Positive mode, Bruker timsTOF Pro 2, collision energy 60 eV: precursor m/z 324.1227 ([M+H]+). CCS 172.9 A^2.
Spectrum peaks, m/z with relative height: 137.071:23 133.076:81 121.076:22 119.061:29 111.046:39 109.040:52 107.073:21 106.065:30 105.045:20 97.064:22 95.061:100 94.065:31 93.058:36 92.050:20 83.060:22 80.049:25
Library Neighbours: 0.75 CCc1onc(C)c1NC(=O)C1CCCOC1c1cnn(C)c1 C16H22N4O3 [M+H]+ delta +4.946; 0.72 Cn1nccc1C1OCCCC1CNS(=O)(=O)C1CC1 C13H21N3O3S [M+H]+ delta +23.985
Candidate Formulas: C14H18ClN5O2 (+1.6 ppm), C16H18FNO5 (-4.6 ppm), C9H18FN7O3S (-6.7 ppm); 52 CHNOPSFCl formulas within 10 ppm
Formula: C14H18ClN5O2
Fragments: 133.076 C8H9N2+; 109.040 C5H5N2O+; 95.061 C5H7N2+
Smiles: Cn1nccc1C1OCCCC1C(=O)Nc1[nH]nc(C)c1Cl
